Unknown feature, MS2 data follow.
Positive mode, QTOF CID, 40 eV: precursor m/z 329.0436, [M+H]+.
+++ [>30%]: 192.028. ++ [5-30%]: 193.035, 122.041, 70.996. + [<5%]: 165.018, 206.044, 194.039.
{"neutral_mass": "328.0352", "precursor_ion": "C13H14FN2O3S2+", "fragments": "192.028 C10H7FNS+", "formula": "C13H13FN2O3S2", "rdbe": "8", "groups": "amide, benzene ring, thiazole, aryl fluoride", "smiles": "CNC(=O)CS(=O)(=O)Cc1csc(-c2ccccc2F)n1"}
